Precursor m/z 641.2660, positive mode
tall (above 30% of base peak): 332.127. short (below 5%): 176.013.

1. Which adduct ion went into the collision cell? [2M+Na]+
2. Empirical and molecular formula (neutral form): C16H20FNO4
3. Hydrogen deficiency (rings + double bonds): 7
4. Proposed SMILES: O=C(Nc1cc(F)ccc1OCC1CCCO1)C1CCCO1
5. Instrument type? Bruker timsTOF Pro 2
6. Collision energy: 60 eV
7. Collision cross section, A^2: 236.9
